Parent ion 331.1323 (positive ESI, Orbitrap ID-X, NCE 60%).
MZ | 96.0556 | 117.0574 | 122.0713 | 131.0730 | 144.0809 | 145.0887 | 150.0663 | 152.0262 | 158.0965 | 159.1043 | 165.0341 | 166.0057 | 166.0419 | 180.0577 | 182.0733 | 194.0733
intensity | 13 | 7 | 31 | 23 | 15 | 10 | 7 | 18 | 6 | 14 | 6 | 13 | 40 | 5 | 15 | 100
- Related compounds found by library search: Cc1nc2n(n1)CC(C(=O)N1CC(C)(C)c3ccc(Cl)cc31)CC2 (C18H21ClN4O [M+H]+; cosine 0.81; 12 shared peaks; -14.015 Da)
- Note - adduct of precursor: [M+H]+
- Formulas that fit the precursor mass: C17H19ClN4O (+0.9 ppm), C12H24F2N2O2S2 (+0.9 ppm), C20H20F2S (-1.1 ppm); 31 CHNOPSFCl formulas within 5 ppm
- Best-fit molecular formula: C17H19ClN4O
- Annotated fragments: 194.0733 C11H13ClN+, 182.0733 C10H13ClN+, 166.0419 C9H9ClN+, 159.1043 C11H13N+, 152.0262 C8H7ClN+, 144.0809 C10H10N+, 131.0730 C9H9N+, 122.0713 C6H8N3+
- What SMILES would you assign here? CC1(C)CN(C(=O)C2CCc3nncn3C2)c2cccc(Cl)c21
